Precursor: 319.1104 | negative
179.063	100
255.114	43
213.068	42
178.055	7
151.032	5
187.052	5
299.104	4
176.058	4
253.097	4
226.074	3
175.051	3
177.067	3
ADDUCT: [M-H]-
NEUTRAL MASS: 320.1172
FORMULA: C16H17FN2O4
FRAGMENTS: 255.114 C15H15N2O2-, 179.063 C9H8FN2O-, 178.055 C9H7FN2O-
GROUPS: carboxylic acid; amide; lactam; benzene ring; aryl fluoride
SMILES: O=C1CCc2cc(NC(=O)C3CCC(C(=O)O)C3)c(F)cc2N1
NAME: rac-(1R,3S)-3-[(7-fluoro-2-oxo-1,2,3,4-tetrahydroquinolin-6-yl)carbamoyl]cyclopentane-1-carboxylic acid
INSTRUMENT: Bruker timsTOF Pro 2
COLLISION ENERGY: 40 eV
CCS: 180.0
